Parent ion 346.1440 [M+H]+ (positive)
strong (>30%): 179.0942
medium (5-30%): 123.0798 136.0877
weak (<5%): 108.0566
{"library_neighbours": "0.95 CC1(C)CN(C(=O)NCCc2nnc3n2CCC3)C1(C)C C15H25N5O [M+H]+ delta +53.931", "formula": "C17H20ClN5O", "fragments": "136.0877 C7H10N3+", "smiles": "O=C(NCCc1nnc2n1CCC2)N1CCc2ccc(Cl)cc2C1", "instrument": "Bruker timsTOF Pro 2", "collision_energy": "stepped 20/40/60 eV", "ccs": "187.9"}
